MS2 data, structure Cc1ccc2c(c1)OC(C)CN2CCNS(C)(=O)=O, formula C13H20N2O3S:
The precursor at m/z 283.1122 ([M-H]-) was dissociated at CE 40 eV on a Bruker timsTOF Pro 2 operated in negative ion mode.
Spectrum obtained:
Abundant at m/z 121.054 [C7H7NO-],93.997 [CH4NO2S-],78.974 [HNO2S-].
Less abundant at m/z 162.093 [C10H12NO-].
Low abundance at m/z 205.134 [C12H17N2O-].
